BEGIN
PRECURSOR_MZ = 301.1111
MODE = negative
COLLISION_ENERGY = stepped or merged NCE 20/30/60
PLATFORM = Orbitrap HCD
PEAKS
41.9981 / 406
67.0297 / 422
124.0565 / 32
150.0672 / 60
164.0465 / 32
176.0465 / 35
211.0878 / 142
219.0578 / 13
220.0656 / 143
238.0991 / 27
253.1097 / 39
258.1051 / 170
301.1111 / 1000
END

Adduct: [M-H]-
Neutral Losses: CHNO (isocyanic acid) to 258.1051
Diagnostic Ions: 41.9981 = cyanate
Formula: C15H15FN4O2
Rdbe: 10
Smiles: Cc1ccc(F)c(N2C(=O)NC(C)(Cn3cccn3)C2=O)c1
